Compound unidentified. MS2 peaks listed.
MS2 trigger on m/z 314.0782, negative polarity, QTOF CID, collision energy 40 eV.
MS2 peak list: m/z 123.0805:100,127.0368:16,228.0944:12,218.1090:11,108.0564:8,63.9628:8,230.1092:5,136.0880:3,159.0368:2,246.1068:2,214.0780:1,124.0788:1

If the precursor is [M-H]-, then M = 314.0782 + 1.0073 = 315.0855 Da.
Elemental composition C13H15F2N3O2S (+0.5 ppm, RDBE 7), picked from 54 formulas within 10 ppm.
Identify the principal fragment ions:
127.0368 C7H5F2-, loss of C6H9N3O2S
108.0564 C5H6N3-, loss of C8H8F2O2S
63.9628 O2S-, loss of C13H14F2N3
Bond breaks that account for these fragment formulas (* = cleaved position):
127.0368 *Cc1ccc(F)cc1F
Pretty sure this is 1-(2,4-difluorophenyl)-N-[3-(propan-2-yl)-1H-pyrazol-5-yl]methanesulfonamide, C13H15F2N3O2S, SMILES CC(C)c1cc(NS(=O)(=O)Cc2ccc(F)cc2F)[nH]n1.
